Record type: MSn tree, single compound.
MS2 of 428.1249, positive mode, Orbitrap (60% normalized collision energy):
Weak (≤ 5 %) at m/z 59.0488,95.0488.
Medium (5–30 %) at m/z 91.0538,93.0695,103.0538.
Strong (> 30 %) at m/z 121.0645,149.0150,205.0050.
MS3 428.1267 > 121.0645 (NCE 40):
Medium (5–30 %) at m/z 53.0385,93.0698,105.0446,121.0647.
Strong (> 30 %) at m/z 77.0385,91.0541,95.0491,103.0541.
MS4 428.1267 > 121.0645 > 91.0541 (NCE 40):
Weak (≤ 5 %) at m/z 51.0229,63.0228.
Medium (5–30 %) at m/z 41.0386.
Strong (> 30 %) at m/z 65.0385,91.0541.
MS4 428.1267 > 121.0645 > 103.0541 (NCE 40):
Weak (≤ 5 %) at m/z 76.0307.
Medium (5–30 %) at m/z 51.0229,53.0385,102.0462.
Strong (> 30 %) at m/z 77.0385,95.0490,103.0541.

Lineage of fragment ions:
C23H23ClNO5+ -(C15H14ClNO4)-> C8H9O+ -(CH2O)-> C7H7+
C23H23ClNO5+ -(C15H14ClNO4)-> C8H9O+ -(H2O)-> C8H7+
1. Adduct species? [M+H]+
2. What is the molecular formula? C23H22ClNO5
3. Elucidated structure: CC(C)(Oc1ccc(CCNC(=O)c2ccc(-c3ccc(Cl)cc3)o2)cc1)C(=O)O
4. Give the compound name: 2-[4-(2-{[5-(4-chlorophenyl)-2-furoyl]amino}ethyl)phenoxy]-2-methylpropanoic acid
